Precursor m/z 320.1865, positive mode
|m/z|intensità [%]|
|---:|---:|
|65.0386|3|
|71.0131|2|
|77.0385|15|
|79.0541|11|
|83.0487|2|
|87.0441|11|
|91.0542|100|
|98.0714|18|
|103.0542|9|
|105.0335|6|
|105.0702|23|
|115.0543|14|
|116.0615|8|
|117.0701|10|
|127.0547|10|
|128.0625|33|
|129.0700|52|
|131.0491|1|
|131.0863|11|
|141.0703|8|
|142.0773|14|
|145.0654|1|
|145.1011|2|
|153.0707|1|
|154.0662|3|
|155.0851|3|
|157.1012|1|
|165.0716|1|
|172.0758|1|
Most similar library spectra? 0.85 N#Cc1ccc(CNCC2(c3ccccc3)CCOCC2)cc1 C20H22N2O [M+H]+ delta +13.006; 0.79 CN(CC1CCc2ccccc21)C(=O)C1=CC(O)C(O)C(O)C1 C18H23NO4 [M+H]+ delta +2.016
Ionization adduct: [M+H]+
Monoisotopic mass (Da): 319.1784
Which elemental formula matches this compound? C18H25NO4
Main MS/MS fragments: 129.0700 C10H9+; 128.0625 C10H8+; 105.0702 C8H9+; 98.0714 C6H10O+; 91.0542 C7H7+
Key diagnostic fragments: 77.0385 = phenyl
Inferred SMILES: O=C(CC1OCCCO1)NCC1(c2ccccc2)CCOCC1
Which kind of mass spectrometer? Bruker timsTOF Pro 2
Energy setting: 60 eV
Collision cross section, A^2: 175.6
